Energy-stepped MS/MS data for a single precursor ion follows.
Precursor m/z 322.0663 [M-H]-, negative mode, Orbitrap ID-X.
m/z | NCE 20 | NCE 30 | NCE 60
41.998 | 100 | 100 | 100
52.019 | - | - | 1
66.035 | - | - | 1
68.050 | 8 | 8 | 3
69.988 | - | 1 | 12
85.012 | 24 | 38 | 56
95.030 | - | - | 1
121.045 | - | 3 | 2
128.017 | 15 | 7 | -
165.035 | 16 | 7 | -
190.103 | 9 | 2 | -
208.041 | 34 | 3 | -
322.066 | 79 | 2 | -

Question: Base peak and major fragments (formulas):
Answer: 41.998 CNO-
Question: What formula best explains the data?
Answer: C14H14FN3O3S
Question: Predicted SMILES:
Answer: CCc1nnsc1C(=O)NC(CC(=O)O)c1ccc(F)cc1
